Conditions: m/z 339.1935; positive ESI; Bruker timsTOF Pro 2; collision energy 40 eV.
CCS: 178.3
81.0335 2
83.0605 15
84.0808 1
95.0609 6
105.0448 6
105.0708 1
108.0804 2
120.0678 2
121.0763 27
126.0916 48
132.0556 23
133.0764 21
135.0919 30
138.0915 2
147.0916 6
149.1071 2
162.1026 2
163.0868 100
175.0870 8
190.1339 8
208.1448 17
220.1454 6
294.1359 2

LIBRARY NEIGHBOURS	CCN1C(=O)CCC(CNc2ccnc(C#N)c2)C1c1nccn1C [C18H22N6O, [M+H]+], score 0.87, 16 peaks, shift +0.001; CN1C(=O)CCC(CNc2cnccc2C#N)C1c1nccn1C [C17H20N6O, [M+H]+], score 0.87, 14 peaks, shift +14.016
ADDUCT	[M+H]+
FORMULA	C18H22N6O
FRAGMENTS	163.0868 C9H11N2O+, 135.0919 C8H11N2+, 132.0556 C7H6N3+, 126.0916 C7H12NO+, 121.0763 C7H9N2+
SMILES	CCN1C(=O)CCC(CNc2cccnc2C#N)C1c1nccn1C
